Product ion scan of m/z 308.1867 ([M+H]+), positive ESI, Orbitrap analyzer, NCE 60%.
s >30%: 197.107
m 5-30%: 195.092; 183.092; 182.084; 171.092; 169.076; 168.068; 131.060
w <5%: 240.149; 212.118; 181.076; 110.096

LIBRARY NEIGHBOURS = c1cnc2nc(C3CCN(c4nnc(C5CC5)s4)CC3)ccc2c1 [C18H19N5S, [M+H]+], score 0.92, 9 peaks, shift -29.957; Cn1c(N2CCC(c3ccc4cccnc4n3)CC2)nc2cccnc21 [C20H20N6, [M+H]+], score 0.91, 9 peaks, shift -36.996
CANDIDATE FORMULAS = C10H22F5N5 (-0.4 ppm), C18H21N5 (-0.9 ppm), C15H27F2NOS (+4.2 ppm), C15H22FN5O (-4.6 ppm); 8 CHNOPSFCl formulas within 5 ppm
FORMULA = C18H21N5
PRECURSOR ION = C18H22N5+
FRAGMENTS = 197.107 C13H13N2+, 195.092 C13H11N2+, 183.092 C12H11N2+, 171.092 C11H11N2+, 169.076 C11H9N2+
GROUPS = tertiary amine; pyridine; piperidine; pyrazole
SMILES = C(Cn1cccn1)N1CCC(c2ccc3cccnc3n2)CC1
